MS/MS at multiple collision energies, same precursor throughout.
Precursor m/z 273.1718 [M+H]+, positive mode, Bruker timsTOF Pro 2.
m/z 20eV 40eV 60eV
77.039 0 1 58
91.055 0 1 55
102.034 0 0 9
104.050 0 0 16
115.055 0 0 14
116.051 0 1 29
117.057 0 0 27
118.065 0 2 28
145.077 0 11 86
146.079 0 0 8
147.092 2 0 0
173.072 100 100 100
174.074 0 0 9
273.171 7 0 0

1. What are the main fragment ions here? 173.072 C10H9N2O+; 145.077 C9H9N2+; 116.051 C8H6N+
2. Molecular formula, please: C15H20N4O
3. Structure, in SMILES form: Cc1ccc2c(C(=O)N3CCCC(N)C3)cnn2c1C
